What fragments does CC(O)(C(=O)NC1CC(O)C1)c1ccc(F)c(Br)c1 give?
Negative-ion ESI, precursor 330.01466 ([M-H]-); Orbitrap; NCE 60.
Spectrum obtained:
41.99805 957
43.01865 35
78.91833 999
86.02420 279
117.03416 201
137.04030 127
